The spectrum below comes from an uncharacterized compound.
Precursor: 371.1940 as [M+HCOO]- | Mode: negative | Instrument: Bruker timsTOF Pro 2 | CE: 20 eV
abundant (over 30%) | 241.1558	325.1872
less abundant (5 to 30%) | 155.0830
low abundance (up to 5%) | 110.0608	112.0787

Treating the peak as [M+HCOO]- leaves a neutral of 371.1940 - 44.9982 = 326.1958 Da.
Q: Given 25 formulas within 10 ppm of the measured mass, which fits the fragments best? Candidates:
C15H26N4O4 +1.2 ppm, 100%
C16H22N8 -2.9 ppm, 100%
C18H25F3N2 -3.6 ppm, 100%
C9H27N8O3P +4.4 ppm, 100%
C11H22N10O2 +9.4 ppm, 100%
Coverage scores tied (C15H26N4O4, C16H22N8); formula set to C15H26N4O4 (+1.2 ppm, RDBE 5).
The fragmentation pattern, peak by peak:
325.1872 C15H25N4O4-, loss of formic acid from the adduct (CH2O2)
241.1558 C12H21N2O3-, loss of C4H6N2O3
155.0830 C7H11N2O2-, loss of C9H16N2O4
Observed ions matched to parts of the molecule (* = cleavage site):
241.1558 *C(NC(=O)NC(CC)COC)C1CCOCC1
155.0830 *NC(=O)NC(*)C1CCOCC1
ID: C(NC(=O)NC(CC)COC)(c1nc(C)no1)C1CCOCC1  FORMULA: C15H26N4O4
